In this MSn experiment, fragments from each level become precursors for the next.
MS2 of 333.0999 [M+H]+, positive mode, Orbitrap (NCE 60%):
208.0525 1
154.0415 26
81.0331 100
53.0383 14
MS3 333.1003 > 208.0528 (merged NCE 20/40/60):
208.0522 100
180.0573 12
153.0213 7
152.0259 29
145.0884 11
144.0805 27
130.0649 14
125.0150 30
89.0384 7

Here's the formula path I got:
C17H18ClN2O3+ -(C6H7NO2)-> C11H11ClNO+
- What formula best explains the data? C17H17ClN2O3
- Identify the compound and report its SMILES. Cc1ccc(N2CC(C(=O)NCc3ccco3)CC2=O)cc1Cl
